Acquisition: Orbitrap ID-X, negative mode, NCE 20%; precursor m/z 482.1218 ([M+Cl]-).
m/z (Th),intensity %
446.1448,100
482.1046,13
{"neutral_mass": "447.1529", "candidate_formulas": "C24H22FN5OS (-1.1 ppm), C21H20F3N5O3 (+1.3 ppm), C25H28Cl2FNO (-1.8 ppm); 109 CHNOPSFCl formulas within 5 ppm", "formula": "C24H22FN5OS", "neutral_losses": "ClH (hydrogen chloride) to 446.1448", "rdbe": "16", "smiles": "O=C(Cc1c(Sc2cccc(F)c2)[nH]c2ccccc12)N1CCN(c2ncccn2)CC1", "name": "2-{2-[(3-FLUOROPHENYL)SULFANYL]-1H-INDOL-3-YL}-1-[4-(PYRIMIDIN-2-YL)PIPERAZIN-1-YL]ETHAN-1-ONE"}
